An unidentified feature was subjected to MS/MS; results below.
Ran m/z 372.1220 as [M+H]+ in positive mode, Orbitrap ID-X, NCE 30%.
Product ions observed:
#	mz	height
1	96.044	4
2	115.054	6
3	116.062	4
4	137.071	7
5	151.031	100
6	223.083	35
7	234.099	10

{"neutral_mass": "371.1149", "precursor_ion": "C18H19ClN5O2+", "formula": "C18H18ClN5O2", "groups": "amide, benzene ring, aryl chloride", "smiles": "Cc1cc(Cn2nnc(C(=O)N3CCC3c3ccc(Cl)cc3)c2C)on1"}
